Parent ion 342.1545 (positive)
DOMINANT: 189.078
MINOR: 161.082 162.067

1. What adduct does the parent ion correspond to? [M+H]+
2. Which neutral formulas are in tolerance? C13H23F3N3O2P (-2.3 ppm), C15H18F3N5O (+2.6 ppm), C15H21F2N5S (-4.0 ppm), C16H27Cl2F2N (-4.8 ppm); 43 CHNOPSFCl formulas within 10 ppm
3. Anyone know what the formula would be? C15H18F3N5O
4. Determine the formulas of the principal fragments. 189.078 C9H9N4O+; 162.067 C8H8N3O+
5. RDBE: 8
6. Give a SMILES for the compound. Cc1nn(C)c(-n2cccn2)c1C(=O)N1CCC(C(F)(F)F)CC1
7. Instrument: Bruker timsTOF Pro 2
8. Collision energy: 40 eV
9. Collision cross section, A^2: 172.2
